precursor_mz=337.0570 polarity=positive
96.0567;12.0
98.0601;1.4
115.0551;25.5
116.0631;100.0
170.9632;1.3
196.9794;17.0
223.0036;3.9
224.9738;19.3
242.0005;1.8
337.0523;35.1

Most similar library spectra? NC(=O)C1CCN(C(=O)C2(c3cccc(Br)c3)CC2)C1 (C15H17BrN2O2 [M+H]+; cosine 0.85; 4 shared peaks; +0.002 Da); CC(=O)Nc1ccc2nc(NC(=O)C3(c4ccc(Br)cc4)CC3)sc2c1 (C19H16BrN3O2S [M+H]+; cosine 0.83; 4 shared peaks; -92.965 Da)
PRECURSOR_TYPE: [M+H]+
What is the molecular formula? C11H11F3N4O3S
For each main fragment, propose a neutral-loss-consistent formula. 223.0036 C8H6F3O2S+
functional_groups: sulfonamide, benzene ring, trifluoromethyl
Can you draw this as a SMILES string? Cc1nn[nH]c1NS(=O)(=O)c1ccc(OCC(F)(F)F)cc1
Identify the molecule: N-(4-methyl-1H-1,2,3-triazol-5-yl)-4-(2,2,2-trifluoroethoxy)benzene-1-sulfonamide
Instrument: Bruker timsTOF Pro 2
Which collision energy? 20/40/60 eV combined
Collision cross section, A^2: 194.0
